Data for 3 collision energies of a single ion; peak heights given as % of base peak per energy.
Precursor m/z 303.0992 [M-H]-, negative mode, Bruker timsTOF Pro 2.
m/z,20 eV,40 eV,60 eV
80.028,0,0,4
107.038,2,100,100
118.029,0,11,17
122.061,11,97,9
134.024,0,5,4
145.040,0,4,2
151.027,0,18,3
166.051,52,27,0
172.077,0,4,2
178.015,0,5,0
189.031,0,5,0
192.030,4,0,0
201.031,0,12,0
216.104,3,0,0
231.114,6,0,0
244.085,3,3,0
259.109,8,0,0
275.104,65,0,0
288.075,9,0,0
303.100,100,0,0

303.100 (C15H15N2O5-) is most intense at low collision energy but is overtaken by 107.038 (C6H5NO-) at high collision energy.
1. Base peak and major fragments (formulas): 275.104 C14H15N2O4-, 201.031 C10H5N2O3-, 166.051 C8H8NO3-, 151.027 C7H5NO3-, 122.061 C7H8NO-, 118.029 C7H4NO-, 107.038 C6H5NO-
2. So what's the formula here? C15H16N2O5
3. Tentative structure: COc1cc(NC(=O)c2ncoc2C(C)C)ccc1C(=O)O
